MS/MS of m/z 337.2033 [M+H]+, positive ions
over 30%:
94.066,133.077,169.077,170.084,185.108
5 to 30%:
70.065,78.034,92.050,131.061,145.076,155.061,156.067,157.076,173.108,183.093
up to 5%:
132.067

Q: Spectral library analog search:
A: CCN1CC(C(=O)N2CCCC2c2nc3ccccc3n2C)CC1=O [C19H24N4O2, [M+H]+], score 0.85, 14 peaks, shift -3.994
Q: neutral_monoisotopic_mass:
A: 336.1950
Q: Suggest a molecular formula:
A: C20H24N4O
Q: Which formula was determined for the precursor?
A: C20H25N4O+
Q: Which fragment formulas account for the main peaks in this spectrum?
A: 185.108 C12H13N2+; 170.084 C11H10N2+; 169.077 C11H9N2+; 155.061 C10H7N2+; 133.077 C8H9N2+; 94.066 C6H8N+; 92.050 C6H6N+; 70.065 C4H8N+
Q: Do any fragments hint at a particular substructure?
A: 70.065 = pyrrolinium (proline/pyrrolidine immonium)
Q: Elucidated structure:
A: CC(CC(=O)N1CCCC1c1nc2ccccc2n1C)n1cccc1
Q: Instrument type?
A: Bruker timsTOF Pro 2
Q: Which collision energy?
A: 60 eV
Q: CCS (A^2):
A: 175.1
